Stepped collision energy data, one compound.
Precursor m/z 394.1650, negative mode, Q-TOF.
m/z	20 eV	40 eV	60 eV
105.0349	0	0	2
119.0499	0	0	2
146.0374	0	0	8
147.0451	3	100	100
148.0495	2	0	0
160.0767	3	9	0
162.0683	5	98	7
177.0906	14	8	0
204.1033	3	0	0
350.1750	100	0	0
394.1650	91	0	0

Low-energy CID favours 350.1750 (C22H24NO3-), whereas high-energy CID favours 147.0451 (C9H7O2-).
Which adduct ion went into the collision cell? [M-H]-. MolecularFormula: C23H25NO5. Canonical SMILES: COc1cc2c(cc1OC)C(CC(=O)O)N(C(=O)c1ccc3c(c1)CCC3)CC2.
